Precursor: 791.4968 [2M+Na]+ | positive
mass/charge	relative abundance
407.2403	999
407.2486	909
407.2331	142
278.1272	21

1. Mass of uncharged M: 384.2525
2. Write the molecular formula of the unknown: C22H32N4O2
3. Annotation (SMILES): COCC1CCCN(C(=O)Nc2cc(C(C)(C)C)nn2-c2ccccc2C)C1
4. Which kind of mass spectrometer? Bruker timsTOF Pro 2
5. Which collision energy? stepped 20/40/60 eV
6. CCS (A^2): 280.2
